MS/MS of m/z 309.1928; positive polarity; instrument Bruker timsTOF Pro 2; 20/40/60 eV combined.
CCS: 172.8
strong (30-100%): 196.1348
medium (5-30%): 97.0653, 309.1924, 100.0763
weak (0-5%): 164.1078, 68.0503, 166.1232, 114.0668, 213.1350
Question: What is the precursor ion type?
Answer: [M+H]+
Question: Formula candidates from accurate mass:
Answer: C12H25FN4O4 (-1.5 ppm), C15H24N4O3 (+2.2 ppm), C10H25ClN8O (+5.0 ppm), C13H21FN8 (-5.8 ppm), C12H28N4O3S (-8.7 ppm); 14 CHNOPSFCl formulas within 10 ppm
Question: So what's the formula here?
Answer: C15H24N4O3
Question: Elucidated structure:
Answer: CCn1c(C2CC(OC)CN2CC2=CCCOC2)n[nH]c1=O
